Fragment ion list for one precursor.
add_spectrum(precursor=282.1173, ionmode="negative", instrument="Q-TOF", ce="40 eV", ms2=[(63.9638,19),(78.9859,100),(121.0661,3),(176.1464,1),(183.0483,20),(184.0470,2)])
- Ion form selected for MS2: [M-H]-
- Which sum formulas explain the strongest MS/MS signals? 183.0483 C9H11O2S-; 78.9859 CH3O2S-; 63.9638 O2S-
- Molecular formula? C14H21NO3S
- Identify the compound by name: 2-(3,4-dimethylbenzenesulfonyl)-N-(2-methylpropyl)acetamide
- Structure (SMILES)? Cc1ccc(S(=O)(=O)CC(=O)NCC(C)C)cc1C
